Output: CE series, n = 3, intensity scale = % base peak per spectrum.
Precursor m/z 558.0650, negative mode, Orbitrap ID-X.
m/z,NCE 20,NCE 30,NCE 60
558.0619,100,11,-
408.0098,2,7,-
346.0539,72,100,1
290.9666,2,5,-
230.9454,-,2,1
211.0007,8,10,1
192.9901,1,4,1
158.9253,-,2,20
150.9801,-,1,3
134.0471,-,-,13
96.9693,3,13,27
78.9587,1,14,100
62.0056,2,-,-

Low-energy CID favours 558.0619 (C15H22N5O14P2-), whereas high-energy CID favours 78.9587 (O3P-).
Question: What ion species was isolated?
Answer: [M-H]-
Question: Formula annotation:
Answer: C15H23N5O14P2
Question: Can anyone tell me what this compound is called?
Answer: Adenosine 5'-diphosphoribose
Question: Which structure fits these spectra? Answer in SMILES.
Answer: Nc1ncnc2c1ncn2C1OC(COP(=O)(O)OP(=O)(O)OCC(O)C(O)C(O)C=O)C(O)C1O
